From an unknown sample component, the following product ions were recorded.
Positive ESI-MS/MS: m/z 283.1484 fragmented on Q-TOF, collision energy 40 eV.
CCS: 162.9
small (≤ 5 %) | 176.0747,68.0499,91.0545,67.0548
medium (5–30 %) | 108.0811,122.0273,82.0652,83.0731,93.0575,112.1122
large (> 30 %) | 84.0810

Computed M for [M+H]+: 283.1484 - 1.0073 = 282.1411
formula_candidates=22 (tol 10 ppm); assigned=C14H22N2O2S; error=+3.3 ppm; rdbe=5
Identify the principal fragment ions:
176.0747 C7H14NO2S+, loss of C7H9N
122.0273 C3H8NO2S+, loss of C11H15N
108.0811 C7H10N+, loss of C7H13NO2S
93.0575 C6H7N+, loss of C8H16NO2S
84.0810 C5H10N+, loss of C9H13NO2S; tetrahydropyridinium (piperidine type)
83.0731 C5H9N+, loss of C9H14NO2S
82.0652 C5H8N+, loss of C9H15NO2S
Interpreted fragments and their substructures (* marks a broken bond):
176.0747 *C1CCN(S(=O)(=O)CC)CC1
108.0811 *Nc1ccc(C)cc1
93.0575 *Nc1ccc(*)cc1
84.0810 *C1CCN(*)CC1
Identified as CCS(=O)(=O)N1CCC(Nc2ccc(C)cc2)CC1 (molecular formula C14H22N2O2S).
